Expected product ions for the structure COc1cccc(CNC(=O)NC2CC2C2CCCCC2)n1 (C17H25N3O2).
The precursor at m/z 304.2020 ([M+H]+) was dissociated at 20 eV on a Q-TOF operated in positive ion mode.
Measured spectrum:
High, above 30% of base peak: [139.0871 [C7H11N2O+],165.0664 [C8H9N2O2+]]
Mid, 5-30%: [122.0607 [C7H8NO+],140.1445 [C9H18N+],304.2029 [C17H26N3O2+]]
